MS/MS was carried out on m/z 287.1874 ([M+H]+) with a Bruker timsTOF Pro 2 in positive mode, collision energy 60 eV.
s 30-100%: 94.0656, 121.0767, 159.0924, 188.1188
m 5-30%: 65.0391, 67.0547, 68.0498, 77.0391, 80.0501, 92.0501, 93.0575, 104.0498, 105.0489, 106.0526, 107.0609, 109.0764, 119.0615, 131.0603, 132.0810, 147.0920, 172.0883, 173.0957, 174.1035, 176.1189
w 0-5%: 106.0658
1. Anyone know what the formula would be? C16H22N4O
2. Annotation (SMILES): CCNC(=O)C1CN(c2nc(C3CC3)nc3c2CCC3)C1
